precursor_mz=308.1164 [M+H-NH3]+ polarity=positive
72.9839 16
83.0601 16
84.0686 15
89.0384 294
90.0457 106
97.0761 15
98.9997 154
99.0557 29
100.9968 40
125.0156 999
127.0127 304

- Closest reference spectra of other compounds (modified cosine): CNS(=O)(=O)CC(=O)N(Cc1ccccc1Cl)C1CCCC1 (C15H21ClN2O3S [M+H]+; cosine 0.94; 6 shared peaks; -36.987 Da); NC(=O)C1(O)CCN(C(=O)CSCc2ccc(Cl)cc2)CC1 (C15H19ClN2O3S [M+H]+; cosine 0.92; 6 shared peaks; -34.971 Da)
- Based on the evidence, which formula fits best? C15H21ClN4O2
- Can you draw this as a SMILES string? NC(=O)NC(=O)CCN1CCN(Cc2ccc(Cl)cc2)CC1
- What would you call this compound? (3-{4-[(4-chlorophenyl)methyl]piperazin-1-yl}propanoyl)urea
- MS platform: Bruker timsTOF Pro 2
- Collision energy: 60 eV
- Collision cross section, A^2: 176.3
